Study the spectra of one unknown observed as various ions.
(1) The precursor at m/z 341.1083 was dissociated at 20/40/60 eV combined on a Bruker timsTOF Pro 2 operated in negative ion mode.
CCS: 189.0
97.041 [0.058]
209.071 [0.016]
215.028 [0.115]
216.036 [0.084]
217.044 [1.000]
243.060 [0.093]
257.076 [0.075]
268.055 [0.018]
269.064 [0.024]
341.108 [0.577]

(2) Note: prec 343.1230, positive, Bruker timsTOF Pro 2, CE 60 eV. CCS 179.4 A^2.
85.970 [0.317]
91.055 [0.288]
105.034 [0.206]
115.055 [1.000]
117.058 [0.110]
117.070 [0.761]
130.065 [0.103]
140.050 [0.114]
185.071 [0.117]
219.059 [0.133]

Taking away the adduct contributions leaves 342.1156 from 341.1083 as [M-H]-, 342.1157 from 343.1230 as [M+H]+.
Proposed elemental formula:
C17H18N4O2S
Determine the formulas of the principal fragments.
from the [M+H]+ precursor, 219.059 C11H11N2OS+; 185.071 C11H9N2O+
Top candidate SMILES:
CCc1nnc(C(C)Sc2nc(=O)c(C)c(-c3ccccc3)[nH]2)o1
